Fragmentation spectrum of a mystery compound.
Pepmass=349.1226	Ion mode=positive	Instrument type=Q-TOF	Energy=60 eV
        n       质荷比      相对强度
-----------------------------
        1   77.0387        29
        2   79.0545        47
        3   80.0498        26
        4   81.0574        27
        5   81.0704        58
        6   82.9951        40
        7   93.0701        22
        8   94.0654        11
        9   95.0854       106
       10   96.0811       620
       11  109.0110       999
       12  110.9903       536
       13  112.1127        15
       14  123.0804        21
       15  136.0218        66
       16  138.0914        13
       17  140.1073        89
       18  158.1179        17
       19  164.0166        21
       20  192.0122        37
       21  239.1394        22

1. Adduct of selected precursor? [M+H]+
2. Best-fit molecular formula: C17H20N2O4S
3. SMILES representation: O=C(O)CCC1CCCN(C(=O)Cc2coc(-c3cccs3)n2)C1
